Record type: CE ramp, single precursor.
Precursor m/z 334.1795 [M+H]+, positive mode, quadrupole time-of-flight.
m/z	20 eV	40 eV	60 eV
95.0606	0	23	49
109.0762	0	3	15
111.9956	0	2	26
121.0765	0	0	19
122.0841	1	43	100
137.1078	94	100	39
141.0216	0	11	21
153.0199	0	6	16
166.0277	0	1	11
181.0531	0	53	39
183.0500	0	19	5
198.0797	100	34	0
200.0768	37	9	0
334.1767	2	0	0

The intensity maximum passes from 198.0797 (C9H13ClN3+) at low energy to 122.0841 (C7H10N2+) at high energy.
fragments	198.0797 C9H13ClN3+, 181.0531 C9H10ClN2+, 141.0216 C6H6ClN2+, 137.1078 C8H13N2+, 122.0841 C7H10N2+, 121.0765 C7H9N2+, 111.9956 C5H3ClN+, 109.0762 C6H9N2+
formula	C17H24ClN5
smiles	CC(C)(C)c1n[nH]cc1CNC1CCN(c2ncccc2Cl)C1
